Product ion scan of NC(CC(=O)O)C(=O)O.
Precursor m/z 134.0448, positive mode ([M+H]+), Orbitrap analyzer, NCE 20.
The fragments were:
mz,intensity,formula
43.0177,60,C2H3O+
46.0286,184,CH4NO+
74.0234,999,C2H4NO2+
88.0390,633,C3H6NO2+
116.0340,52,C4H6NO3+
134.0445,39,C4H8NO4+
